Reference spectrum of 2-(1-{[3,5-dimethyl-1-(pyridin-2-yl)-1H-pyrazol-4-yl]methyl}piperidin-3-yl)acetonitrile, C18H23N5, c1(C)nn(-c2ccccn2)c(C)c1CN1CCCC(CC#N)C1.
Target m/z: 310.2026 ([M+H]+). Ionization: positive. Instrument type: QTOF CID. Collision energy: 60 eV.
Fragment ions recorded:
above 30% of base peak: 78.034, 145.076, 159.092, 168.069, 169.076, 170.073, 186.104. 5-30%: 117.058, 119.061, 143.062, 144.068, 184.087.
